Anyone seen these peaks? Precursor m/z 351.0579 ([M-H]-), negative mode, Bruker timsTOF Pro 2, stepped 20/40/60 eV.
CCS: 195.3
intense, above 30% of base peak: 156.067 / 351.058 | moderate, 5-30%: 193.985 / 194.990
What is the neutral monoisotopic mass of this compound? 352.0648
What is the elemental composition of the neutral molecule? C16H17ClN2O3S
Deduce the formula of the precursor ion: C16H16ClN2O3S-
In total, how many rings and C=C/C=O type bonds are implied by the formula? 9
Proposed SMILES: CC1OCCC1(O)CNC(=O)c1cnc(-c2ccccc2Cl)s1
